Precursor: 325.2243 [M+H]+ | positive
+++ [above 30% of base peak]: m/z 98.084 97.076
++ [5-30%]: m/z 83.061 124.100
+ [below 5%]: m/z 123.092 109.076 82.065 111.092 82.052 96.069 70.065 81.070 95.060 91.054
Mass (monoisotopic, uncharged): 324.2161. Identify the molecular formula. C16H28N4O3. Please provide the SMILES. COC(CN1CCN(C)C(c2nc(C)no2)C1)C1CCOCC1. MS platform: Bruker timsTOF Pro 2. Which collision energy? 60 eV. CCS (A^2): 177.6.
